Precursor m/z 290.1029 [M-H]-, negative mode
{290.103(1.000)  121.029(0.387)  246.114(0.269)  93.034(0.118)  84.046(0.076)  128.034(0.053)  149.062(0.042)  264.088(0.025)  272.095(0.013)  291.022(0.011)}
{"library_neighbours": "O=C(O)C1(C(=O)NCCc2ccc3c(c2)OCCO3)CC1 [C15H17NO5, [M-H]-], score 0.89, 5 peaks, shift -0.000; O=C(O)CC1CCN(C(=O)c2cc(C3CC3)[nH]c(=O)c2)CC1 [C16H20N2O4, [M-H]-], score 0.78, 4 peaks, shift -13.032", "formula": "C15H17NO5", "fragments": "246.114 C14H16NO3-; 149.062 C9H9O2-; 128.034 C5H6NO3-; 121.029 C7H5O2-; 93.034 C6H5O-; 84.046 C4H6NO-", "smiles": "O=C(O)C1CC1C(=O)NCCc1ccc2c(c1)OCCO2", "instrument": "Bruker timsTOF Pro 2", "collision_energy": "20/40/60 eV combined", "ccs": "179.2"}
